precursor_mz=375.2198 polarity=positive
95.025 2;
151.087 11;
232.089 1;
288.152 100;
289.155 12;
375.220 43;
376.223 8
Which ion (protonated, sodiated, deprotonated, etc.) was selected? [M+H]+. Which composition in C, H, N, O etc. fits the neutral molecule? C20H27FN4O2. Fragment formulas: 288.152 C16H19FN3O+. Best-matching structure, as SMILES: CC(C)(C)n1cc(C(=O)NCC(c2cccc(F)c2)N2CCOCC2)cn1. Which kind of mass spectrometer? Bruker timsTOF Pro 2. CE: 20 eV. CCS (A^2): 198.1.
